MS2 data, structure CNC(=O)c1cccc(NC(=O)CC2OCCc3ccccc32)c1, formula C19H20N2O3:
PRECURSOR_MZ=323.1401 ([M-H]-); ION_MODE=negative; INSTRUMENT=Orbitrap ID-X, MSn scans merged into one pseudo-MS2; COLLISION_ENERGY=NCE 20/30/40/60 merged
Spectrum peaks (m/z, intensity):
mz,intensity,formula
92.051,100,C6H6N-
134.061,3,C8H8NO-
149.072,86,C8H9N2O-
191.082,19,C10H11N2O2-
323.139,10,C19H19N2O3-
